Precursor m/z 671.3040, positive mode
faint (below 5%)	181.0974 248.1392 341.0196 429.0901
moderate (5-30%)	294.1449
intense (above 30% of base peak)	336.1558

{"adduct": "[2M+H]+", "neutral_mass": "335.1481", "formula": "C16H21N3O5", "fragments": "336.1558 C16H22N3O5+; 294.1449 C14H20N3O4+; 248.1392 C13H18N3O2+", "smiles": "CC(=O)N(CC(=O)O)CC1CN(C(=O)c2cncc(C)c2)CCO1", "instrument": "Bruker timsTOF Pro 2", "collision_energy": "40 eV", "ccs": "236.2"}
